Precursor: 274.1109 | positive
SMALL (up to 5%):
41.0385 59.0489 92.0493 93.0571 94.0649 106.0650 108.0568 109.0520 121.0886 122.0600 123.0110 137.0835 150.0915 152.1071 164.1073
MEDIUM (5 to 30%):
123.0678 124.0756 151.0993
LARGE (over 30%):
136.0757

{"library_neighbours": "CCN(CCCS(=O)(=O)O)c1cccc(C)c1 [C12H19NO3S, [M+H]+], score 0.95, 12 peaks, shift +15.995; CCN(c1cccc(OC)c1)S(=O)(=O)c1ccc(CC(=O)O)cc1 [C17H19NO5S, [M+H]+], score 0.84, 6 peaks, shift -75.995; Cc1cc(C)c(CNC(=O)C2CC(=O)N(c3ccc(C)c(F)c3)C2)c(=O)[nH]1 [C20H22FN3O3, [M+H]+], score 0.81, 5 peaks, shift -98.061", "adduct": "[M+H]+", "candidate_formulas": "C12H19NO4S (+0.5 ppm), C12H17ClFN3O (-2.9 ppm), C13H12FN5O (+3.8 ppm), C9H17F2NO6 (+4.5 ppm), C7H14F3N5O3 (-4.6 ppm); 12 CHNOPSFCl formulas within 5 ppm", "formula": "C12H19NO4S", "smiles": "CCN(CCCS(=O)(=O)O)c1cccc(OC)c1", "instrument": "Orbitrap ID-X", "collision_energy": "60% (normalized)"}
